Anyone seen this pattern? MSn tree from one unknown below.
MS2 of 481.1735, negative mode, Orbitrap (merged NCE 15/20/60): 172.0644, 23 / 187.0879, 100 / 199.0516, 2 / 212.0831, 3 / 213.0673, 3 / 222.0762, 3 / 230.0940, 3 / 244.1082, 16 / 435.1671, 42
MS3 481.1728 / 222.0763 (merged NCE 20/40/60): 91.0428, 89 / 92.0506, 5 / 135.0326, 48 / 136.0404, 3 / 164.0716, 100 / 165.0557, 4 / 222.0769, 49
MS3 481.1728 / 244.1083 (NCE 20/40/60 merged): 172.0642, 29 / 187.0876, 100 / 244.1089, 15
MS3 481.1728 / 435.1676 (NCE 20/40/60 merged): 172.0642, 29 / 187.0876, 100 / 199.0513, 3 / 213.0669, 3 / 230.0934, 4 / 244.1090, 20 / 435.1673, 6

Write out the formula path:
C24H25N4O7-, minus C11H11NO5 gives C13H14N3O2-
C24H25N4O7-, minus CH2O2 gives C23H23N4O5-
1. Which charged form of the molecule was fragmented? [M+HCOO]-
2. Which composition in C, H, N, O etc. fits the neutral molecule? C23H24N4O5
3. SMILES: CCOC(=O)c1cccc(NC(=O)Cn2c(=O)c(CCC(=O)NC)nc3ccccc32)c1
4. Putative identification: ETHYL 3-(2-{3-[2-(METHYLCARBAMOYL)ETHYL]-2-OXO-1,2-DIHYDROQUINOXALIN-1-YL}ACETAMIDO)BENZOATE
